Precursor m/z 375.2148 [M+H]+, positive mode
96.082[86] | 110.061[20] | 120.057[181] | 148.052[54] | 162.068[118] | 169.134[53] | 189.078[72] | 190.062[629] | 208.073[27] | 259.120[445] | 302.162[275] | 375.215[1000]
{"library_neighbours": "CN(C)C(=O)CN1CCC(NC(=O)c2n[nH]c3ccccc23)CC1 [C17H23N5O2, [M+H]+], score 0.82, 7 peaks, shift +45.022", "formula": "C18H26N6O3", "fragments": "302.162 C15H20N5O2+, 259.120 C13H15N4O2+, 190.062 C9H8N3O2+, 162.068 C8H8N3O+, 120.057 C6H6N3+", "smiles": "Cc1oc(-c2cnn(C)c2)nc1C(=O)NC1CCN(CC(=O)N(C)C)CC1", "instrument": "Bruker timsTOF Pro 2", "collision_energy": "20/40/60 eV combined", "ccs": "201.6"}
